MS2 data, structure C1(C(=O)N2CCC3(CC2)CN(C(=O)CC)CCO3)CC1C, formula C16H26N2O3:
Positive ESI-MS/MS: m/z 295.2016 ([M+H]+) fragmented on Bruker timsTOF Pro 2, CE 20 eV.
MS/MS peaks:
mz 213.1605 abund 100 | mz 295.2023 abund 91 | mz 239.1758 abund 26 | mz 83.0497 abund 14 | mz 277.1914 abund 11 | mz 178.1233 abund 8 | mz 184.1337 abund 7 | mz 96.0815 abund 7
CCS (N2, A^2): 167.3
